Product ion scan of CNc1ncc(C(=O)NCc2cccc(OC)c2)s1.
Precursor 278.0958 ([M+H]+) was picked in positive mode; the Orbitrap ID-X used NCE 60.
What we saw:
large, >30%:
58.9951 / 74.0061 / 100.0093 / 115.0329 / 121.0653
medium, 5-30%:
42.0340 / 91.0545 / 113.0173
